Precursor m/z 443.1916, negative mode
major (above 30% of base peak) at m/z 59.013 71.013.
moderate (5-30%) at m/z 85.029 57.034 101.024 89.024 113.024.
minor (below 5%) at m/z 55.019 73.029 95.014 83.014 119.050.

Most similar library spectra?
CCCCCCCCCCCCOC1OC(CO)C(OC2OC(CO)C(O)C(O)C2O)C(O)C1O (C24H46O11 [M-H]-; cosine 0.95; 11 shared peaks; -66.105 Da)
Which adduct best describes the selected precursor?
[M-H]-
Formulas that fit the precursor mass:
C15H25FN10O5 (-1.0 ppm), C21H32O10 (-1.5 ppm), C17H35Cl2FN6S (-3.7 ppm); 86 CHNOPSFCl formulas within 5 ppm
Formula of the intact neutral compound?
C21H32O10
What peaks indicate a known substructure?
113.024 = hexuronic-acid or hexose ring fragment, 59.013 = acetate or sugar cross-ring ion
Unsaturation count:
6
NPClassifier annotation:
Terpenoids; Apocarotenoids
Structural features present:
carboxylic acid, alcohol, glycoside
Deduced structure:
CC(C=CC1(O)C2(C)COC1(C)CC(OC1OC(CO)C(O)C(O)C1O)C2)=CC(=O)O
Which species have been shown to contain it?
Juniperus phoenicea
Which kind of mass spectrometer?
Orbitrap ID-X
Energy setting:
NCE 60
